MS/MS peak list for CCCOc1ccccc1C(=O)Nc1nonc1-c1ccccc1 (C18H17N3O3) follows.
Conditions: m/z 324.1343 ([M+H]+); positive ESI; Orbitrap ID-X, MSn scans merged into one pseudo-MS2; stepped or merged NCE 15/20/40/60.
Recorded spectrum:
65.0385 | 65%
91.0541 | 22%
107.0490 | 42%
119.0490 | 18%
121.0282 | 66%
121.0393 | 10%
135.0803 | 14%
163.0752 | 100%
